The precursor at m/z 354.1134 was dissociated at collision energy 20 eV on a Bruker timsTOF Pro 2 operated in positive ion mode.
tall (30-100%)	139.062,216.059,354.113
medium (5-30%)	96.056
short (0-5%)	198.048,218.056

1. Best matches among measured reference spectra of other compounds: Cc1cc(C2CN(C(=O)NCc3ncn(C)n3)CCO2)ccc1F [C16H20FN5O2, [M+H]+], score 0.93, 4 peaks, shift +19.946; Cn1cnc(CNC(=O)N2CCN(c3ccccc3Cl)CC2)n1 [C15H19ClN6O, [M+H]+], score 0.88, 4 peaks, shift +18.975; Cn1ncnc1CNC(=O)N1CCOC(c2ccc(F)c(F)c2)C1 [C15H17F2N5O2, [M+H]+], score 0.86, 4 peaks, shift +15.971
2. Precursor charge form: [M+H]+
3. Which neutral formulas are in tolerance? C15H17ClFN5O2 (+1.8 ppm), C10H17ClF5N5O (+5.5 ppm), C10H23ClF2N3O4P (-6.1 ppm), C18H13F2N5O (-7.6 ppm), C15H22F3NOS2 (-9.5 ppm); 91 CHNOPSFCl formulas within 10 ppm
4. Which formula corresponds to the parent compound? C15H17ClFN5O2
5. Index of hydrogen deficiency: 9
6. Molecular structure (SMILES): Cn1cnc(CNC(=O)N2CCOC(c3ccc(F)c(Cl)c3)C2)n1
7. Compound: 2-(3-chloro-4-fluorophenyl)-N-[(1-methyl-1H-1,2,4-triazol-3-yl)methyl]morpholine-4-carboxamide
